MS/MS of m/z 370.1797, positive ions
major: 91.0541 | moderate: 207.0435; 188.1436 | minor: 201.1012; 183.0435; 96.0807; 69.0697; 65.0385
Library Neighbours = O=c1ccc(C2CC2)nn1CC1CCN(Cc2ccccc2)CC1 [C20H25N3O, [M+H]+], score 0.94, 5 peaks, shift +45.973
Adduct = [M+H]+
Candidate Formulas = C20H24ClN5 (+1.1 ppm), C12H25ClF5N5 (+1.5 ppm), C14H28FN3O5S (-2.6 ppm), C15H32NO5PS (-3.9 ppm); 33 CHNOPSFCl formulas within 5 ppm
Formula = C20H24ClN5
Smiles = CC1CCN(Cc2ccccc2)CC1N(C)c1nc(Cl)nc2[nH]ccc12
Instrument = Orbitrap ID-X
Collision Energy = NCE 60%
